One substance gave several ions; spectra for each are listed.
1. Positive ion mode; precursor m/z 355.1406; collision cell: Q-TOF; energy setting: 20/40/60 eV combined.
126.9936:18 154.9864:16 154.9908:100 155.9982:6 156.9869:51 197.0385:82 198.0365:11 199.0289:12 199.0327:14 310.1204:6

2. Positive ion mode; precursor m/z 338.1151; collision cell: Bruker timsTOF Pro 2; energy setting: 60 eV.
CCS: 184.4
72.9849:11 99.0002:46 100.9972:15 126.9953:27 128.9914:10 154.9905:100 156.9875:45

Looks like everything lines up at 354.1333 from 355.1406 as [M+H]+; 354.1344 from 338.1151 as [M+H-NH3]+ neutral.
1. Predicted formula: C17H23ClN2O4
2. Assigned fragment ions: from the [M+H]+ precursor, 310.1204 C16H21ClNO3+, 155.9982 C7H5ClO2+, 154.9908 C7H4ClO2+, 126.9936 C6H4ClO+
3. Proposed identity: 1-[2-chloro-4-(propan-2-yloxy)benzoyl]-2-(methoxymethyl)pyrrolidine-2-carboxamide
4. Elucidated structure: COCC1(C(N)=O)CCCN1C(=O)c1ccc(OC(C)C)cc1Cl
